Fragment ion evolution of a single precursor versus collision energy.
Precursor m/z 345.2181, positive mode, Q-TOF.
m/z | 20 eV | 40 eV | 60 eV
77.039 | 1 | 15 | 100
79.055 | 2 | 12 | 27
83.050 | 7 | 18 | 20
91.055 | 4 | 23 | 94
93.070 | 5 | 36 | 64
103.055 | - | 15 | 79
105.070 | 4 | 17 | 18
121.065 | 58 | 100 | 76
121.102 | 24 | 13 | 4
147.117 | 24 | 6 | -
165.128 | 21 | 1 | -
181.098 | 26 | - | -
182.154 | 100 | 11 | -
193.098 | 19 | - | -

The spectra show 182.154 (C11H20NO+) as the strongest signal at low energy, with 77.039 (C6H5+) taking its place at high energy.
What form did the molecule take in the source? [M+H]+. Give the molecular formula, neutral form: C20H28N2O3. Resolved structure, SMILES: CC(NC(=O)N1CC2(CCC2)C1C1CCOCC1)c1cccc(O)c1.
